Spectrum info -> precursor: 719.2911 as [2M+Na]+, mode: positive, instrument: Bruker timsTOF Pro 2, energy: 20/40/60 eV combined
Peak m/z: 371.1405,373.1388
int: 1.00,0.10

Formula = C18H24N2O3S
Rdbe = 8
